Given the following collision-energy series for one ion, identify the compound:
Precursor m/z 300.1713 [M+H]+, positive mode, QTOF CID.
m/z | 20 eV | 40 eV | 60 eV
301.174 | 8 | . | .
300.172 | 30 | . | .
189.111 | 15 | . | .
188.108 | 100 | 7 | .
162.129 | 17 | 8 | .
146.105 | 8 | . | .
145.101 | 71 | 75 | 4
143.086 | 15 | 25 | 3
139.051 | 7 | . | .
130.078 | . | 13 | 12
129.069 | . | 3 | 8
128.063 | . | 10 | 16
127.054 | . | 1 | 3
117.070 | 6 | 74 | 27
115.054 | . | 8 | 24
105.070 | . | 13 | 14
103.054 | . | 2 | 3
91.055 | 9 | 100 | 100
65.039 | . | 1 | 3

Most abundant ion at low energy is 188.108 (C12H14NO+); at high energy it is 91.055 (C7H7+).
FRAGMENTS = 188.108 C12H14NO+, 162.129 C11H16N+, 145.101 C11H13+, 143.086 C11H11+, 130.078 C10H10+, 128.063 C10H8+, 117.070 C9H9+, 115.054 C9H7+
FORMULA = C17H21N3O2
SMILES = Cc1cc(CNC(=O)N2CCC(Cc3ccccc3)C2)no1
